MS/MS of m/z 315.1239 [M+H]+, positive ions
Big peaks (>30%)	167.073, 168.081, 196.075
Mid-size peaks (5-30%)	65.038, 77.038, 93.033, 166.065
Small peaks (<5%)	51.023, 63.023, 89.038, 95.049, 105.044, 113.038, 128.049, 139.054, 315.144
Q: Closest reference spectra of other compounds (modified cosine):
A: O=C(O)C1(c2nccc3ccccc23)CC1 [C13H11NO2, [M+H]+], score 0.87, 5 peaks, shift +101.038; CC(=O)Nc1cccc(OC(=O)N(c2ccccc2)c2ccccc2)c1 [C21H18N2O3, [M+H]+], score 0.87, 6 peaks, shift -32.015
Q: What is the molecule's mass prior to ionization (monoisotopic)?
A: 314.1168
Q: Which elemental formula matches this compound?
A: C19H14N4O
Q: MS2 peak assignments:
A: 196.075 C13H10NO+, 168.081 C12H10N+, 167.073 C12H9N+, 166.065 C12H8N+, 77.038 C6H5+
Q: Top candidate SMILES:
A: O=C(N(c1ccccc1)c1ccccc1)n1nnc2ccccc21
Q: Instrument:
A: Orbitrap ID-X, MSn scans merged into one pseudo-MS2
Q: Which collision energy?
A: merged NCE 20/30/40/60
